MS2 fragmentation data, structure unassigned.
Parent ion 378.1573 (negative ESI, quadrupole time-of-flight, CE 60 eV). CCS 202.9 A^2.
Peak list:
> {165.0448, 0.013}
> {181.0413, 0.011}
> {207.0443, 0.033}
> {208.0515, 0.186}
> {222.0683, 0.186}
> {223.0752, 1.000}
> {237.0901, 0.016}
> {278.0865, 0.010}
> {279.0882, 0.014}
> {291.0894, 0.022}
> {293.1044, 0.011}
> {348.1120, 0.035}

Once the [M-H]- adduct is accounted for, M = 378.1573 + 1.0073 = 379.1646 Da.
For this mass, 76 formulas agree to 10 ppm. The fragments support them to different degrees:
C11H23FN9O3P +0.1 ppm, 98%
C20H21N5O3 +0.4 ppm, 99%
C14H22N9O2P +3.1 ppm, 99%
Result: C20H21N5O3 (+0.4 ppm, RDBE 13). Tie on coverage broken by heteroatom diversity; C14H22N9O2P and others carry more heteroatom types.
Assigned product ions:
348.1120 C18H14N5O3-, loss of C2H6
222.0683 C13H8N3O-, loss of C7H12N2O2
208.0515 C12H6N3O-, loss of C8H14N2O2
Identified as 3-ethyl-4-(3-{1-methyl-2-oxo-1H,2H,3H-imidazo[4,5-b]pyridin-6-yl}benzoyl)piperazin-2-one (C20H21N5O3); SMILES: CCC1C(=O)NCCN1C(=O)c1cccc(-c2cnc3[nH]c(=O)n(C)c3c2)c1
